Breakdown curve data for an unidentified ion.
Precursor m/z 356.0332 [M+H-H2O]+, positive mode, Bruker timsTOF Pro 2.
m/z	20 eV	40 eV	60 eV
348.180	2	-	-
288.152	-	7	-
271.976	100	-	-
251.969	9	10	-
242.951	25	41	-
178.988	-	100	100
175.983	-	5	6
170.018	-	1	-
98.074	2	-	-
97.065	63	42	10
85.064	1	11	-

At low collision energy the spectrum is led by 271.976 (C8H6ClF3NO2S+); at high energy, 178.988 (C7H3ClF3+) takes over.
- Which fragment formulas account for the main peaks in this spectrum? 271.976 C8H6ClF3NO2S+; 251.969 C8H5ClF2NO2S+; 242.951 C7H3ClF3O2S+; 178.988 C7H3ClF3+; 97.065 C6H9O+; 85.064 C5H9O+
- State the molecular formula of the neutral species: C13H15ClF3NO4S
- Any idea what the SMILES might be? CC1OCCC1(O)CNS(=O)(=O)c1ccc(Cl)cc1C(F)(F)F
